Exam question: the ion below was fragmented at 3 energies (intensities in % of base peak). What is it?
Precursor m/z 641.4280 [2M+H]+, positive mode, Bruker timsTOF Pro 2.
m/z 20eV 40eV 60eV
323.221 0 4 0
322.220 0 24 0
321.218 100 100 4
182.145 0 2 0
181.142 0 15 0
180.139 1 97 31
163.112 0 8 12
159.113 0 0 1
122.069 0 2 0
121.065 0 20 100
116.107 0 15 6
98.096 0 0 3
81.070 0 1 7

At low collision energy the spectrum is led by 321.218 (C18H29N2O3+); at high energy, 121.065 (C8H9O+) takes over.
fragments: 321.218 C18H29N2O3+; 180.139 C11H18NO+; 163.112 C11H15O+; 121.065 C8H9O+; 116.107 C6H14NO+
formula: C18H28N2O3
smiles: COc1ccc(CCC(C)NC(=O)NC2CCC(O)CC2)cc1
